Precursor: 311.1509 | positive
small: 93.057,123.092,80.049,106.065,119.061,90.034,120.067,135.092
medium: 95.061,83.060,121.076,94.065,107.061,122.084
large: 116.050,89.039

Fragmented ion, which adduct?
[M+H]+
Based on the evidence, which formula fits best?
C17H18N4O2
Give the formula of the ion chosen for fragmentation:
C17H19N4O2+
Key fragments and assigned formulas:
122.084 C7H10N2+; 121.076 C7H9N2+; 116.050 C8H6N+; 107.061 C6H7N2+; 95.061 C5H7N2+; 93.057 C6H7N+; 89.039 C7H5+; 83.060 C4H7N2+
Structure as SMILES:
Cn1nccc1C1OCCC1C(=O)NCc1cccc(C#N)c1
MS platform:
Bruker timsTOF Pro 2
Collision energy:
60 eV
CCS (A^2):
165.6
